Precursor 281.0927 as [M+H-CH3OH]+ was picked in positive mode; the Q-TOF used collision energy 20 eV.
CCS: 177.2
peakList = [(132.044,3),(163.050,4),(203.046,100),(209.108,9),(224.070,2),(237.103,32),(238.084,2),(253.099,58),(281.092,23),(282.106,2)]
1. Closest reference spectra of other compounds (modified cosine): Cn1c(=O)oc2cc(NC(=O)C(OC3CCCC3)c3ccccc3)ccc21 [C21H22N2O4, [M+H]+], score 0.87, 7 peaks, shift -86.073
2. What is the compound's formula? C17H16N2O4
3. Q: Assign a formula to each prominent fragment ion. 253.099 C15H13N2O2+, 237.103 C15H13N2O+, 203.046 C10H7N2O3+, 163.050 C8H7N2O2+, 132.044 C8H6NO+
4. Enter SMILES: COC(C(=O)Nc1ccc2c(c1)oc(=O)n2C)c1ccccc1
